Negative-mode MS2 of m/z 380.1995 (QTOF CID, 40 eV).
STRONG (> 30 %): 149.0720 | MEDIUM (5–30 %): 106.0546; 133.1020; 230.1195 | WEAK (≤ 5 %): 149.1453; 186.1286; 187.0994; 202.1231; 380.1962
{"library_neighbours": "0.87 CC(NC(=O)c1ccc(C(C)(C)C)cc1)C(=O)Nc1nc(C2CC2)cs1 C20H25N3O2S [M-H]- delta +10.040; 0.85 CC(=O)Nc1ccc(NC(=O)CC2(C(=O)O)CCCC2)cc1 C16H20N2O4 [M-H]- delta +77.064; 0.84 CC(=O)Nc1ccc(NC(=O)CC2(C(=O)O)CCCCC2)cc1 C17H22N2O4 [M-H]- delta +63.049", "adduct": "[M-H]-", "neutral_mass": "381.2052", "formula": "C22H27N3O3", "smiles": "CC(=O)Nc1ccc(NC(=O)C(C)NC(=O)c2ccc(C(C)(C)C)cc2)cc1"}
